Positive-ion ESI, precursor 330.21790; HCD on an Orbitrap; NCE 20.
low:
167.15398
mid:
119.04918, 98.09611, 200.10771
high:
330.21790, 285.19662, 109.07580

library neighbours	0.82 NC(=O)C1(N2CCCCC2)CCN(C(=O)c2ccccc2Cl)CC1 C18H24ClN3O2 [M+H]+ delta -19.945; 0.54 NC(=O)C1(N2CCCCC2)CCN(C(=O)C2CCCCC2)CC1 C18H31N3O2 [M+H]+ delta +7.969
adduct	[M+H]+
formula	C19H27N3O2
fragments	285.19662 C18H25N2O+; 200.10771 C13H14NO+; 119.04918 C8H7O+; 109.07580 C6H9N2+; 98.09611 C6H12N+
rdbe	8
smiles	Cc1ccc(C(=O)N2CCC(C(N)=O)(N3CCCCC3)CC2)cc1
